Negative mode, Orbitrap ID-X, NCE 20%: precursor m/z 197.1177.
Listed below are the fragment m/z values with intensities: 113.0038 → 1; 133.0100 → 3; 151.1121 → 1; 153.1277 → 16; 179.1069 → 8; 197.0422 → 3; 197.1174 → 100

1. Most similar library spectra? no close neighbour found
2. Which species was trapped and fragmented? [M-H]-
3. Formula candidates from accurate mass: C11H18O3 (-3.1 ppm)
4. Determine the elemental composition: C11H18O3
5. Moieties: carboxylic acid; alcohol
6. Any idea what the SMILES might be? O=C(O)C1CC(O)(C2CCCCC2)C1
